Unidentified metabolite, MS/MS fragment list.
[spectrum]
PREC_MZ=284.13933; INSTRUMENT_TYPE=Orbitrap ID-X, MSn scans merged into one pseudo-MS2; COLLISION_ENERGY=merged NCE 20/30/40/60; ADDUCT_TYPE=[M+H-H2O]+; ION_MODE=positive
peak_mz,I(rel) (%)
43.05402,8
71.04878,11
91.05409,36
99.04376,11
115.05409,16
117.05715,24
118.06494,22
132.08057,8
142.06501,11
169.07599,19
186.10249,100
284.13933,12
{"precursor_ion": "C16H18N3O2+", "formula": "C16H19N3O3", "rdbe": "9", "smiles": "O=C(NCC(O)c1ccc(-n2cccn2)cc1)C1CCOC1", "name": "N-{2-hydroxy-2-[4-(1H-pyrazol-1-yl)phenyl]ethyl}oxolane-3-carboxamide"}
